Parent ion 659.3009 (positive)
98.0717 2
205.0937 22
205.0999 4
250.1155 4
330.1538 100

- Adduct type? [2M+H]+
- Neutral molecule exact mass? 329.1463
- Which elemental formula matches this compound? C14H18F3N5O
- What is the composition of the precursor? C28H37F6N10O2+
- Connectivity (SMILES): Cc1nn(CC(F)(F)F)c(C)c1C(C)C(=O)NCc1ncc[nH]1
- Instrument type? Bruker timsTOF Pro 2
- CE: 20/40/60 eV combined
